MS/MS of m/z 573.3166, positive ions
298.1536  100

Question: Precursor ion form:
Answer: [2M+Na]+
Question: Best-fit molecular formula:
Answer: C15H21N3O2
Question: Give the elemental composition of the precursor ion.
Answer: C30H42N6NaO4+
Question: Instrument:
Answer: Bruker timsTOF Pro 2
Question: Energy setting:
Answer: 20 eV
Question: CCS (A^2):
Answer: 239.1
